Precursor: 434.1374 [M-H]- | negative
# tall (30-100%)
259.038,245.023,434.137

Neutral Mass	435.1462
Formula	C23H22ClN5O2
Smiles	CCCCc1ccc(NC(=O)Cn2cnc3c(cnn3-c3cccc(Cl)c3)c2=O)cc1
Instrument	Orbitrap ID-X
Collision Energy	NCE 20/30/60 merged
